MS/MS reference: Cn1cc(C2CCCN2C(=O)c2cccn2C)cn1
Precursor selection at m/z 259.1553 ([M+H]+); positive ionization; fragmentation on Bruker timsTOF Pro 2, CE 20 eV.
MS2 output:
1) 178.0979 [100] C9H12N3O+
2) 108.0445 [86] C6H6NO+
3) 135.0918 [63] C8H11N2+
4) 259.1553 [22] C14H19N4O+
5) 177.1029 [12] C10H13N2O+
6) 133.0772 [3] C8H9N2+
Ion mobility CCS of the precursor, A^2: 164.8
